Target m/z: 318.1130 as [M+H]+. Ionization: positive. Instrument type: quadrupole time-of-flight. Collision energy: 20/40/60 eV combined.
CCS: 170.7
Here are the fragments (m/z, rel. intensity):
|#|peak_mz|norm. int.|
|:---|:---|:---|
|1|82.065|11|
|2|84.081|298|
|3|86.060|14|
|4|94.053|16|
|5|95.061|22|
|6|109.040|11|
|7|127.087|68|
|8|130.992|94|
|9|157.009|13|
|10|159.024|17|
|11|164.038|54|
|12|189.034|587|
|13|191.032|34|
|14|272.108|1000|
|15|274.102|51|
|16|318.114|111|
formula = C12H19N3O5S
smiles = COCCn1cc(S(=O)(=O)N2CCCCC2C(=O)O)cn1
